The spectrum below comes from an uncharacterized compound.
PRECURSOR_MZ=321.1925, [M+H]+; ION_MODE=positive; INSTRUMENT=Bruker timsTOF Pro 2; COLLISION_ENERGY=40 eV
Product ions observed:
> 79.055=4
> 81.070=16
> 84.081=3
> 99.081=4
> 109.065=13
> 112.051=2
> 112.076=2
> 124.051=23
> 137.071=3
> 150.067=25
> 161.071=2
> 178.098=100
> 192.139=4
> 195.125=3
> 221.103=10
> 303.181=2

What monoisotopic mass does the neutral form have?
320.1848
Formula, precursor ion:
C16H25N4O3+
For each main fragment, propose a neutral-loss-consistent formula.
178.098 C9H12N3O+; 150.067 C7H8N3O+; 124.051 C5H6N3O+
Suggest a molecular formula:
C16H24N4O3
Identify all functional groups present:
amide, alcohol, aniline nitrogen, piperidine
Connectivity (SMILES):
c1(=O)[nH]ccnc1N1CCCC(NC(=O)C2(O)CCCCC2)C1
